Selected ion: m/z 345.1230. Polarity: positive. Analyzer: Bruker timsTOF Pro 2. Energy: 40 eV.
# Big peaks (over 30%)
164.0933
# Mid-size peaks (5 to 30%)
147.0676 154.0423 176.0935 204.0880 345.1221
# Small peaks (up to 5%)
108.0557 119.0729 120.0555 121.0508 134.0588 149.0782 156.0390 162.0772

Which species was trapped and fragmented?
[M+H]+
Which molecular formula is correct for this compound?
C16H17ClN6O
Top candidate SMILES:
Cc1ccc(NC(=O)Cn2cnc3c(N(C)C)ncnc32)cc1Cl
